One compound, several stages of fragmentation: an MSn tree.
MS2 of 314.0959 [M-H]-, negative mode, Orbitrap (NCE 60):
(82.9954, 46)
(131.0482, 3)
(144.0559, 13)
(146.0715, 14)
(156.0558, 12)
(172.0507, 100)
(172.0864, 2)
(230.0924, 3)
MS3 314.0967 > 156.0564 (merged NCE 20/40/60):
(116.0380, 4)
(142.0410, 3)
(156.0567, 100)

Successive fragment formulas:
C16H16N3O2S- -(C7H10O2S)-> C9H6N3-
FORMULA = C16H17N3O2S
SMILES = O=C(Cn1c(NCCCO)nc2ccccc21)c1cccs1
NAME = 2-{2-[(3-hydroxypropyl)amino]-1H-benzimidazol-1-yl}-1-(2-thienyl)ethanone
